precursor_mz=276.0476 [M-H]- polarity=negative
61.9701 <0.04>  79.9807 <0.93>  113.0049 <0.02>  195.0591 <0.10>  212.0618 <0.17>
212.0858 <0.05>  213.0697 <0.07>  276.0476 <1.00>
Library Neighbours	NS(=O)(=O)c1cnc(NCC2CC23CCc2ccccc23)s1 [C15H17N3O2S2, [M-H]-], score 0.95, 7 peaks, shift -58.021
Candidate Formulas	C6H11ClF3N5O2 (-1.7 ppm), C9H15N3O3S2 (-2.2 ppm), C9H10ClF2N5O (+2.5 ppm), C11H16ClNO3S (+3.4 ppm), C9H7N7O4 (-3.9 ppm); 25 CHNOPSFCl formulas within 5 ppm
Formula	C9H15N3O3S2
Smiles	NS(=O)(=O)c1cnc(NC2CCCC(O)C2)s1
Instrument	Orbitrap ID-X
Collision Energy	20% (normalized)
